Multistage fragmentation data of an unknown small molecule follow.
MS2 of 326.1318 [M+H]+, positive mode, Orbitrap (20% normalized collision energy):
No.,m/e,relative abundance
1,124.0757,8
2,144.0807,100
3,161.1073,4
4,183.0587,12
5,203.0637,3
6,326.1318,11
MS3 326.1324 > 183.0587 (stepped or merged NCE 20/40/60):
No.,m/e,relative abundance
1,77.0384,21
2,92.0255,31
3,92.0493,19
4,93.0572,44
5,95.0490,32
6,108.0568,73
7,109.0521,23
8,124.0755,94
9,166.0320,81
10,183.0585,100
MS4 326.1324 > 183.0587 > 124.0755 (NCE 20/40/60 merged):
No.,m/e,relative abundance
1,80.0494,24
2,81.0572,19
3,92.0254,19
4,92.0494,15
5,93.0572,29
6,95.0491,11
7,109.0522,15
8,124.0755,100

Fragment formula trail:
C18H20N3OS+ -(C10H9N)-> C8H11N2OS+ -(CHNS)-> C7H10NO+
So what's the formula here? C18H19N3OS. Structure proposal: COc1ccc(NC(=S)NCCc2c[nH]c3ccccc23)cc1.
